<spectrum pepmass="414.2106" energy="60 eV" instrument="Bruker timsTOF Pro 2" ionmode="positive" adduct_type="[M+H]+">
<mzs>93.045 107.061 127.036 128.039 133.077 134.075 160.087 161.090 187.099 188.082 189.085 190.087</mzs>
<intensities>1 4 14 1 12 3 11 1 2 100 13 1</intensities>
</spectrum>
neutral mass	413.2027
precursor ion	C22H26F2N5O+
formula	C22H25F2N5O
groups	amide; tertiary amine; benzene ring; piperidine; pyrazole; pyrimidine; aryl fluoride
smiles	Cc1cc(C)n2nc(C)c(C(=O)NC3CCN(Cc4ccc(F)c(F)c4)CC3)c2n1
